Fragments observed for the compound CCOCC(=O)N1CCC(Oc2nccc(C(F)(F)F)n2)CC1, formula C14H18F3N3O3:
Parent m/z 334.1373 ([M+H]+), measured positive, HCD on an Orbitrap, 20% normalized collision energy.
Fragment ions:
strong (>30%): 170.1177
medium (5-30%): 96.0807 98.0963 116.0706 142.1226 334.1364
weak (<5%): 44.0495 59.0491 67.0541 84.0807 124.0757 165.0272
